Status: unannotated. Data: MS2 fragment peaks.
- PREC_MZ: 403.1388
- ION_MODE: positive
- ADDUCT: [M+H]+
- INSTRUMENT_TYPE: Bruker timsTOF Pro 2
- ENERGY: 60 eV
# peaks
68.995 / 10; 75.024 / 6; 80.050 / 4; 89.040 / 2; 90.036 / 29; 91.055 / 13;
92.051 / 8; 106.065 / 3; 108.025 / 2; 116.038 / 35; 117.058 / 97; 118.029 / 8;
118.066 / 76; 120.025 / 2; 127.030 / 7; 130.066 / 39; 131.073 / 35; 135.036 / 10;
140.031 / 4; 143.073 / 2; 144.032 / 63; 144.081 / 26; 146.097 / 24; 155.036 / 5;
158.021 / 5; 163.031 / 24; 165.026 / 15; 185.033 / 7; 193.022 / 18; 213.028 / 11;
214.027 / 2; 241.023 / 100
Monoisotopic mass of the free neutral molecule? 402.1304. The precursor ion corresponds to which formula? C20H18F3N4O2+. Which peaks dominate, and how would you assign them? 241.023 C10H4F3N2O2+; 144.081 C10H10N+; 144.032 C8H4N2O+; 130.066 C9H8N+; 118.066 C8H8N+. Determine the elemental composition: C20H17F3N4O2. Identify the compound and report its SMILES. O=C(NCC1(c2ccccn2)CCC1)c1cccc(-c2noc(C(F)(F)F)n2)c1. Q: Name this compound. N-{[1-(pyridin-2-yl)cyclobutyl]methyl}-3-[5-(trifluoromethyl)-1,2,4-oxadiazol-3-yl]benzamide.
